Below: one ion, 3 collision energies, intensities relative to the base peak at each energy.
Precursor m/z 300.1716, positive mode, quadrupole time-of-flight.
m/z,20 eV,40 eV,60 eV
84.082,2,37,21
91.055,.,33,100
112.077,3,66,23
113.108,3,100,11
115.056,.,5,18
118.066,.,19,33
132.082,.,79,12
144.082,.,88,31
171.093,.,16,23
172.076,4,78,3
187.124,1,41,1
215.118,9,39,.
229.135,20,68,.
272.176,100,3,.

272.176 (C16H22N3O+) rules the low-energy spectrum, and 91.055 (C7H7+) rules the high-energy one.
Adduct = [M+H]+
Formula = C17H21N3O2
Smiles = Cc1ccc(-c2cc(CN3CCNC(=O)C3(C)C)on2)cc1
